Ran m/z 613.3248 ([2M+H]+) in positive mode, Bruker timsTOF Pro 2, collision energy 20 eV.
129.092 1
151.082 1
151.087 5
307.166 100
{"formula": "C16H22N2O4", "precursor_ion": "C32H45N4O8+", "fragments": "307.166 C16H23N2O4+; 151.087 C8H11N2O+", "groups": "amide, benzene ring", "smiles": "CNC(=O)c1ccc(NC(=O)C(C)OCC2CCCO2)cc1", "name": "N-methyl-4-{2-[(oxolan-2-yl)methoxy]propanamido}benzamide"}
